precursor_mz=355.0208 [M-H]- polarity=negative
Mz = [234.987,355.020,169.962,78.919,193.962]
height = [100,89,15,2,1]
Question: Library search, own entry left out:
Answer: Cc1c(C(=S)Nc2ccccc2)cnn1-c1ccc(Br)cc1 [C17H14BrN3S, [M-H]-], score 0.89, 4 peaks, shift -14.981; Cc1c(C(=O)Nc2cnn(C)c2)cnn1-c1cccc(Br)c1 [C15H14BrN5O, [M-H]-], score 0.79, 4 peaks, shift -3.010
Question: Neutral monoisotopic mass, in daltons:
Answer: 356.0273
Question: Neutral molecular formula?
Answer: C16H13BrN4O
Question: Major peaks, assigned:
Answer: 234.987 C10H8BrN2-
Question: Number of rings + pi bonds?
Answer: 12
Question: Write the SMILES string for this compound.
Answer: Cc1c(C(=O)Nc2cccnc2)cnn1-c1ccc(Br)cc1
Question: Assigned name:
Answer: 1-(4-bromophenyl)-5-methyl-N-(pyridin-3-yl)-1H-pyrazole-4-carboxamide
Question: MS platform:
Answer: Bruker timsTOF Pro 2
Question: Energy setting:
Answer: 20 eV
Question: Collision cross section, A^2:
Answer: 179.7
